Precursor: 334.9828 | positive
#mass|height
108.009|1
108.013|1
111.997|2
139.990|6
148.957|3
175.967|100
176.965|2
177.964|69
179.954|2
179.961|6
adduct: [M+H]+
neutral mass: 333.9757
formula: C9H10Cl2F2N2O3S
smiles: CN(C)S(=O)(=O)Nc1cc(Cl)c(OC(F)F)c(Cl)c1
instrument: Bruker timsTOF Pro 2
collision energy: 40 eV
ccs: 167.0
